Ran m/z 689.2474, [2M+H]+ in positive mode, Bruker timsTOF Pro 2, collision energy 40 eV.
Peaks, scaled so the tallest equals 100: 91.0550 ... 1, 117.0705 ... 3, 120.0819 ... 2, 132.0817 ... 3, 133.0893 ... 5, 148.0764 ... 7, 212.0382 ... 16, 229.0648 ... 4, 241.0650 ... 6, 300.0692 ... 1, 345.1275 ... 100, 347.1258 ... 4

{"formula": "C18H20N2O3S", "groups": "amide; sulfonamide; benzene ring", "name": "4-[({bicyclo[4.2.0]octa-1,3,5-trien-7-yl}methyl)sulfamoyl]-N,N-dimethylbenzamide", "smiles": "c1ccc2c(c1)CC2CNS(=O)(=O)c1ccc(C(=O)N(C)C)cc1"}
